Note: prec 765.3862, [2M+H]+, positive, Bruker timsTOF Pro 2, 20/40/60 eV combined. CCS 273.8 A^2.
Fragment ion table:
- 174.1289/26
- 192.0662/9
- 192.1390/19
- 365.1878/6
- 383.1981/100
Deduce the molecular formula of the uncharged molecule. C22H26N2O4
Assigned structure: c1cc(O)c(C(=O)N2CCCC(CO)(c3ccccc3)C2)cc1NC(=O)CC
Annotated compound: N-{4-hydroxy-3-[3-(hydroxymethyl)-3-phenylpiperidine-1-carbonyl]phenyl}propanamide
